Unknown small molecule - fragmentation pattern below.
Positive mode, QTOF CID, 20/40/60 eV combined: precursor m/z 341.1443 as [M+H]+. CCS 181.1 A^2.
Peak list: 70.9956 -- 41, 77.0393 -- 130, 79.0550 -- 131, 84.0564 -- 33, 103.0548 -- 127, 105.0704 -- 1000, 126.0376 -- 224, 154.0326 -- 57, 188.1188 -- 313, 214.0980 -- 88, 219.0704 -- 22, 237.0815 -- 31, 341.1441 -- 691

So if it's [M+H]+, the molecule itself is 341.1443 - 1.0073 = 340.1370 Da.
Only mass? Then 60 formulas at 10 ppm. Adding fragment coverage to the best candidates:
C15H21FN4O2S +0.3 ppm, 100%
C16H25N2O2PS -1.2 ppm, 100%
C17H25ClN2OS -1.7 ppm, 100%
C18H20N4OS +3.6 ppm, 100%
C15H18F2N4O3 +6.8 ppm, 99%
Result: C18H20N4OS (+3.6 ppm, RDBE 11). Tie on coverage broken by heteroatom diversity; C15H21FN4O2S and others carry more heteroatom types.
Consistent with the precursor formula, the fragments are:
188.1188 C11H14N3+, loss of C7H7NOS
126.0376 C6H8NS+, loss of C12H13N3O
105.0704 C8H9+, loss of C10H12N4OS
79.0550 C6H7+, loss of C12H14N4OS
77.0393 C6H5+, loss of C12H16N4OS; phenyl
Annotation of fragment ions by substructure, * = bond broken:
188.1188 *Nc1ccnn1CCc1ccccc1
126.0376 *Cc1csc(CC)n1
105.0704 *CCc1ccccc1
79.0550 *c1ccccc1
Solution: 2-(2-ethyl-1,3-thiazol-4-yl)-N-[1-(2-phenylethyl)-1H-pyrazol-5-yl]acetamide (C18H20N4OS), SMILES CCc1nc(CC(=O)Nc2ccnn2CCc2ccccc2)cs1.
